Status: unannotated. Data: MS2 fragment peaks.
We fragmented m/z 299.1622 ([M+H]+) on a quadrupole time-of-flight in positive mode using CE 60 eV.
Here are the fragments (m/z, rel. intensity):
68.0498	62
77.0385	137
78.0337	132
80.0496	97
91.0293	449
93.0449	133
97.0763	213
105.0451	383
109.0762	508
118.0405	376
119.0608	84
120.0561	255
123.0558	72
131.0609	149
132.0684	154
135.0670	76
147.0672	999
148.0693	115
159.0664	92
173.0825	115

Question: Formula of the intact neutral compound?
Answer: C15H18N6O
Question: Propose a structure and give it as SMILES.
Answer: Cc1cc(C#N)nc(NC2CCOC2c2cn(C)nc2C)n1
Question: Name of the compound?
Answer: 2-{[(2R,3S)-2-(1,3-dimethyl-1H-pyrazol-4-yl)oxolan-3-yl]amino}-6-methylpyrimidine-4-carbonitrile
